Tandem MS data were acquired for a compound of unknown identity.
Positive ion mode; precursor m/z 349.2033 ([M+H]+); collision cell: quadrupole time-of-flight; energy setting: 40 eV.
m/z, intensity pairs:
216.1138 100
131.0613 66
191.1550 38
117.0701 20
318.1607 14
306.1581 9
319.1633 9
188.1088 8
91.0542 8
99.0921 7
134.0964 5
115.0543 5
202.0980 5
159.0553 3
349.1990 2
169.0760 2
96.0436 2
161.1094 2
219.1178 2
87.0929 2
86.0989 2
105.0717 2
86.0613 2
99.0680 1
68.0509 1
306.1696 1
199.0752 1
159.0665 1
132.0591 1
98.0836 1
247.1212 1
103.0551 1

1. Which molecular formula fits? C21H24N4O
2. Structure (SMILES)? c12ccc(CC(=O)N3CCN(C)C(Cc4ccccc4)C3)cc1[nH]nc2
